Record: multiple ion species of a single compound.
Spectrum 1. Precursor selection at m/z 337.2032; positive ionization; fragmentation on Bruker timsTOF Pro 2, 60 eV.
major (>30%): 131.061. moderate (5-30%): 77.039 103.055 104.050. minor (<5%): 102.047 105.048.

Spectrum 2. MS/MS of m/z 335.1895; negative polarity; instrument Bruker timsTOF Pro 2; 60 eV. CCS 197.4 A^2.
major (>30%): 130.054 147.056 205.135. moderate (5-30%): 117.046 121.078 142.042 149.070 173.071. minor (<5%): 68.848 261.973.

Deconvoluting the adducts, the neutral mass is 336.1959 from 337.2032 as [M+H]+, 336.1968 from 335.1895 as [M-H]-.
Q: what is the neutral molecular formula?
C20H24N4O
Major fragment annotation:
from the [M+H]+ precursor, 131.061 C8H7N2+; 104.050 C7H6N+; 103.055 C8H7+; 77.039 C6H5+
Proposed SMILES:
Cc1ccc(NCc2cccc3cn[nH]c23)cc1NC(=O)C(C)(C)C
What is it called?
N-(5-{[(1H-indazol-7-yl)methyl]amino}-2-methylphenyl)-2,2-dimethylpropanamide
